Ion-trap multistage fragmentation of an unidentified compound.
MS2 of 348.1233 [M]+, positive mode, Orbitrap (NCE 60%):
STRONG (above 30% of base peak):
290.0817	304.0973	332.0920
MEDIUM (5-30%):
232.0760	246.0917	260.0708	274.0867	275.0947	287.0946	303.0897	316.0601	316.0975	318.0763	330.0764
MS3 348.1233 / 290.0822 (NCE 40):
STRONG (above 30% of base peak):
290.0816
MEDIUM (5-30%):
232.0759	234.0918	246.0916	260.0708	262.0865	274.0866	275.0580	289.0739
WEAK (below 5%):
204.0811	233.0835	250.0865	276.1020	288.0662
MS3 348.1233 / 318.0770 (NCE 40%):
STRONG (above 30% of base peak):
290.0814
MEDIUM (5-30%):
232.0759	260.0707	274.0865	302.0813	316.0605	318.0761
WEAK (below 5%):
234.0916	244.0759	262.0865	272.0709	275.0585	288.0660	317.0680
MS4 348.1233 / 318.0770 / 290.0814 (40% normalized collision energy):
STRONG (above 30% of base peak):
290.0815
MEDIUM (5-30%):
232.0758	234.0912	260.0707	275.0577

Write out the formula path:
C21H18NO4+, minus C3H6O gives C18H12NO3+
C21H18NO4+, minus C2H6 gives C19H12NO4+, minus CO gives C18H12NO3+
- Which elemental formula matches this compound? C21H18NO4+
- Structure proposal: COc1ccc2c(c[n+](C)c3c4cc5c(cc4ccc23)OCO5)c1OC
- Proposed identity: chelerythrine
